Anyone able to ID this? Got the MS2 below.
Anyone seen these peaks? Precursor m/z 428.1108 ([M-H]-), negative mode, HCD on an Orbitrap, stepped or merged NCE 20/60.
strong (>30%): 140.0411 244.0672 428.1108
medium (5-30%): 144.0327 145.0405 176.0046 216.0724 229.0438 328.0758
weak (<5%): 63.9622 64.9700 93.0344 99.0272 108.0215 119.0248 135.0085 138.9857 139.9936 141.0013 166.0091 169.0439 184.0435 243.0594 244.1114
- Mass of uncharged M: 429.1181
- What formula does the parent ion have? C21H22N3O3S2-
- Give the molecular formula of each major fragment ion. 244.0672 C13H12N2OS-; 229.0438 C12H9N2OS-; 184.0435 C8H10NO2S-; 140.0411 C6H8N2S-
- Annotation, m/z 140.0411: C6H8N2S-
- Which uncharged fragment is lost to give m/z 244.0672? C8H10NO2S
- Which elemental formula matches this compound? C21H23N3O3S2
- RDBE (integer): 12
- Which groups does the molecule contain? amide, sulfonamide, benzene ring, thiazole
- Candidate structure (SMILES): CC(C)c1csc(NC(=O)c2ccc(S(=O)(=O)N(C)Cc3ccccc3)cc2)n1
